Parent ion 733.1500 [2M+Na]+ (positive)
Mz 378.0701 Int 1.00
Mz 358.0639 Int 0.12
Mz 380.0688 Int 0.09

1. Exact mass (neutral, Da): 355.0802
2. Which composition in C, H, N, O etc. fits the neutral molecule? C15H15F2N3O3S
3. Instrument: Bruker timsTOF Pro 2
4. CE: 20/40/60 eV combined
5. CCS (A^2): 246.1
